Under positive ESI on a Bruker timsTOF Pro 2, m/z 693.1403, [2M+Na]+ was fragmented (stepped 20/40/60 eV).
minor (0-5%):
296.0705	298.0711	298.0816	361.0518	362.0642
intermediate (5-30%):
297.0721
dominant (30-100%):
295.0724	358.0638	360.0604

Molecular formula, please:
C17H18ClNO2S
Fragmentation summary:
358.0638 C17H18ClNNaO2S+
